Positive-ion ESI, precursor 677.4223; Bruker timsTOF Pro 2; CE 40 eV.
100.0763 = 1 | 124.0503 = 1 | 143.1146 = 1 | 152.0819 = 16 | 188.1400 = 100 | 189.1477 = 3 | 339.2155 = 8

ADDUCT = [2M+H]+
NEUTRAL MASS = 338.2066
FORMULA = C15H26N6O3
SMILES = CCc1cc(NC(=O)N2CCOC(CN(C)CC(N)=O)C2)n(C)n1
